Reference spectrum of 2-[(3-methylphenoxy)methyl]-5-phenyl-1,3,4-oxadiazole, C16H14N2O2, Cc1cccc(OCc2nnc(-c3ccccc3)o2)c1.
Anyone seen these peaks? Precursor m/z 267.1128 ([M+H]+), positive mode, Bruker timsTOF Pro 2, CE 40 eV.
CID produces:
mz | I
----- | -----
77.039 | 35
91.042 | 3
91.055 | 7
103.055 | 25
105.034 | 100
117.058 | 2
118.054 | 11
121.065 | 6
160.064 | 15
